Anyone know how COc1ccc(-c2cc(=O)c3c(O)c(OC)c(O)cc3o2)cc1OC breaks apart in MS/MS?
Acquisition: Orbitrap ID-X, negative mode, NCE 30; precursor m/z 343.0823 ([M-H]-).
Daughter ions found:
#m/z,intensidad,asignación
343.081,0.14,C18H15O7-
328.058,1.00,C17H12O7-
327.050,0.04,C17H11O7-
313.034,0.70,C16H9O7-
